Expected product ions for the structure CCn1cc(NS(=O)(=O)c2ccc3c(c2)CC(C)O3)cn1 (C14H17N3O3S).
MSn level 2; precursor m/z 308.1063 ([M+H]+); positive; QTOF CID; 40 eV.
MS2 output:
69.0453	8
77.0389	3
79.0547	7
83.0609	4
84.0683	4
96.0560	100
103.0544	4
105.0704	6
107.0494	2
110.0717	59
132.0576	2
133.0651	42
149.0602	23
161.0711	3
181.0322	19
197.0270	5
